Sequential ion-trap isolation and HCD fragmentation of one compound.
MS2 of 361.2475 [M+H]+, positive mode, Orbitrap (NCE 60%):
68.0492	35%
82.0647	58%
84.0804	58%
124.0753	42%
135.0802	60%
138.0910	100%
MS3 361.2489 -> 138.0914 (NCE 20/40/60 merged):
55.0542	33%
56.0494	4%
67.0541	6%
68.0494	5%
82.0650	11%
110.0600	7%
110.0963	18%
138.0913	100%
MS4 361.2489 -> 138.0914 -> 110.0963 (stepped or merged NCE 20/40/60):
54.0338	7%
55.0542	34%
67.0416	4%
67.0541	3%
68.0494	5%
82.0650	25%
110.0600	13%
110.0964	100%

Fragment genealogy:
C21H33N2O3+ -(C13H21NO2)-> C8H12NO+ -(CO)-> C7H12N+
- Empirical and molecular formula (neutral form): C21H32N2O3
- Structural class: N-acylpiperidines
- Structure, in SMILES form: Cc1cc(C)cc(OCC(=O)N2CCCCC2CCN2CCOCC2)c1
